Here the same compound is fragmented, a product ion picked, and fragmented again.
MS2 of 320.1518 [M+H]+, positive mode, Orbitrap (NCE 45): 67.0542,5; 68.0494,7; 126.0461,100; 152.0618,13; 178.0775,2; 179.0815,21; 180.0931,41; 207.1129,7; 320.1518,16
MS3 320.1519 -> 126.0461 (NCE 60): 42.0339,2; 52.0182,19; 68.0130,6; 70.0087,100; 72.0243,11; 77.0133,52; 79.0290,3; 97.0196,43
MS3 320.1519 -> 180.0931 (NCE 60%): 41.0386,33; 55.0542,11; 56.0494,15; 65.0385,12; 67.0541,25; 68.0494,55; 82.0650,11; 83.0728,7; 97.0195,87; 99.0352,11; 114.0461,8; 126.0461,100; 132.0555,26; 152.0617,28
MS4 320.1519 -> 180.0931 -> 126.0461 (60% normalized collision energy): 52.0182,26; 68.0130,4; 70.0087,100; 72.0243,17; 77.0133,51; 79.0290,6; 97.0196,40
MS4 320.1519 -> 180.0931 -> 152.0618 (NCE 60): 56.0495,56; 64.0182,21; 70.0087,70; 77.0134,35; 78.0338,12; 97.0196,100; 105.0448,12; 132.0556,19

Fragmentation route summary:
C15H19FN5O2+ -(C10H14N2O2)-> C5H5FN3+
C15H19FN5O2+ -(C6H8N2O2)-> C9H11FN3+ -(C4H6)-> C5H5FN3+
C15H19FN5O2+ -(C6H8N2O2)-> C9H11FN3+ -(C2H4)-> C7H7FN3+
1. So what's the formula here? C15H18FN5O2
2. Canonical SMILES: C1(=O)N(C2CCN(c3ncncc3F)CC2)CC(=O)N1C1CC1
